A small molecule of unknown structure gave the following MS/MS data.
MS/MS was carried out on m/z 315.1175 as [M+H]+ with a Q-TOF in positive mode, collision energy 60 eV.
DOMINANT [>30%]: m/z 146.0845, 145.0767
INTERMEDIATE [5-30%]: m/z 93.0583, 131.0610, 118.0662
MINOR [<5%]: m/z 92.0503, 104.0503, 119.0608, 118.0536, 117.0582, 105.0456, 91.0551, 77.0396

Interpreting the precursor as [M+H]+ gives M = 315.1175 - 1.0073, i.e. 314.1102 Da.
formula_candidates=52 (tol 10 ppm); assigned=C17H18N2O2S; error=+4.2 ppm; rdbe=10
Diagnostic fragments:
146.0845 C9H10N2+, loss of C8H9O2S
145.0767 C9H9N2+, loss of C8H10O2S
131.0610 C8H7N2+, loss of C9H12O2S
Annotation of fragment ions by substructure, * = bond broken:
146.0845 *Cc1cn2c(C)cccc2n1
145.0767 *Cc1cn2c(C)cccc2n1
131.0610 *c1cn2c(C)cccc2n1
Verdict: COCc1ccc(S(=O)Cc2cn3c(C)cccc3n2)cc1 (formula C17H18N2O2S).
